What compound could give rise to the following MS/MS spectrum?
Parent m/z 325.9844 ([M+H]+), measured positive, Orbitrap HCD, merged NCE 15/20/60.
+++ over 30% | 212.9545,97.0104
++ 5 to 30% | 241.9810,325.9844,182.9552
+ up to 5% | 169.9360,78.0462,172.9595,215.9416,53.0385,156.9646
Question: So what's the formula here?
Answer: C13H12BrNO2S
Question: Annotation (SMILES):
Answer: COc1ccc(Br)cc1C(=O)NCc1cccs1
Question: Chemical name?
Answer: 5-bromo-2-methoxy-N-(2-thienylmethyl)benzamide
